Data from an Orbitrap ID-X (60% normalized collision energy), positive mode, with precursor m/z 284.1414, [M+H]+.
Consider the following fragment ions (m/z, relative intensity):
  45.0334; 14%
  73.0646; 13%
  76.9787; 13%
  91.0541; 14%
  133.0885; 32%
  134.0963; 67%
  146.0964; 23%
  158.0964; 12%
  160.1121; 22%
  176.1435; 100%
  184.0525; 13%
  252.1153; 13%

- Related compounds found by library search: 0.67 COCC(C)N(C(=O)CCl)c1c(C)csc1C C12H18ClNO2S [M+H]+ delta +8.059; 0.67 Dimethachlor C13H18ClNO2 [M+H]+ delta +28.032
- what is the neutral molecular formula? C15H22ClNO2
- Give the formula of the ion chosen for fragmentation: C15H23ClNO2+
- Annotated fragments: 176.1435 C12H18N+; 134.0963 C9H12N+; 133.0885 C9H11N+
- Do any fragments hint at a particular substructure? 91.0541 = benzyl/tropylium
- Compound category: Anilides
- SMILES: CCc1cccc(C)c1N(C(=O)CCl)C(C)COC
- So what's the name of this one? Metolachlor
